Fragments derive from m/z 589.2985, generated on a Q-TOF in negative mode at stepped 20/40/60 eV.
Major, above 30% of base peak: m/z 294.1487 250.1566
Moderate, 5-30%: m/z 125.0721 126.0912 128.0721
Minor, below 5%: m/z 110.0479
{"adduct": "[2M-H]-", "formula": "C14H21N3O4", "smiles": "c1(C)nn(C)c(C)c1OCC(=O)N1CCCC1CC(=O)O"}
